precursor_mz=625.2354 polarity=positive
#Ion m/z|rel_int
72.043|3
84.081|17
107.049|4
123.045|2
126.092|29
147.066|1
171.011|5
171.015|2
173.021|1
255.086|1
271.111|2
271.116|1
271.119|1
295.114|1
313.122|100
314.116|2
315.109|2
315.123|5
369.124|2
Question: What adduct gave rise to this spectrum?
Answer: [2M+H]+
Question: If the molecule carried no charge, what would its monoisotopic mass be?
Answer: 312.1144
Question: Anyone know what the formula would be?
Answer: C14H20N2O4S
Question: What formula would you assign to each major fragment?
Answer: 313.122 C14H21N2O4S+; 171.011 C7H7O3S+; 126.092 C7H12NO+; 107.049 C7H7O+; 84.081 C5H10N+
Question: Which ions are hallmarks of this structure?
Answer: 84.081 = tetrahydropyridinium (piperidine type)
Question: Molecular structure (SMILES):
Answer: O=S(=O)(NC1CCN(C(C)=O)CC1)c1ccc(OC)cc1
Question: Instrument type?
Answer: Bruker timsTOF Pro 2
Question: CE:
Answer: 20/40/60 eV combined
Question: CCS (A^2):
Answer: 236.3
